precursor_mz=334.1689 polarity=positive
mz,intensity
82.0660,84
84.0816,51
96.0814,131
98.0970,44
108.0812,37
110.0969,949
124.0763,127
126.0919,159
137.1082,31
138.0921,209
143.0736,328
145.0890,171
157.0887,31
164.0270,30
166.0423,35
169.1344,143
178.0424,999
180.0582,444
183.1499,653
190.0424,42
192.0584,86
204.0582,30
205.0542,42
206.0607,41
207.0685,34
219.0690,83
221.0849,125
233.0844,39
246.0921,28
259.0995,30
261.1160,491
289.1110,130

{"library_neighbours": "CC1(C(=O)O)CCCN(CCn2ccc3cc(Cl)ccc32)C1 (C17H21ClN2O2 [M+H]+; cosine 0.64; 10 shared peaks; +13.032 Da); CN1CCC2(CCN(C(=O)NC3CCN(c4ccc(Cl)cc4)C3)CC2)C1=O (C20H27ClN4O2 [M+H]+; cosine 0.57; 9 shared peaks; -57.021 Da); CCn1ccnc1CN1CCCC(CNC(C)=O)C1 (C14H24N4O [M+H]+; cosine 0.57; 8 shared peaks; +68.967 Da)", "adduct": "[M+H]+", "neutral_mass": "333.1608", "candidate_formulas": "C14H25FN3O3P (-0.4 ppm), C18H24ClN3O (+2.5 ppm), C16H20FN5O2 (+4.6 ppm); 36 CHNOPSFCl formulas within 10 ppm", "formula": "C18H24ClN3O", "fragments": "261.1160 C15H18ClN2+, 183.1499 C10H19N2O+, 180.0582 C10H11ClN+, 178.0424 C10H9ClN+, 145.0890 C10H11N+, 143.0736 C10H9N+, 138.0921 C8H12NO+, 110.0969 C7H12N+", "groups": "amide; tertiary amine; benzene ring; indole; piperidine; aryl chloride", "smiles": "CCNC(=O)C1CCCN(CCn2ccc3cc(Cl)ccc32)C1", "instrument": "Bruker timsTOF Pro 2", "collision_energy": "40 eV", "ccs": "177.4"}
